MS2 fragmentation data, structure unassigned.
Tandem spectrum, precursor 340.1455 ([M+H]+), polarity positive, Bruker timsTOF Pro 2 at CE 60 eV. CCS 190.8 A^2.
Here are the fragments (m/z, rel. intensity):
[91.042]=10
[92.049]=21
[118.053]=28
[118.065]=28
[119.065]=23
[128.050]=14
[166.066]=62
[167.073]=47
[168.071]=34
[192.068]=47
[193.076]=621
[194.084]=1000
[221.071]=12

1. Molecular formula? C22H17N3O
2. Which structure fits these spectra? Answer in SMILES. O=C(c1ccc(-n2cnc3ccccc32)cc1)N1CCc2ccccc21
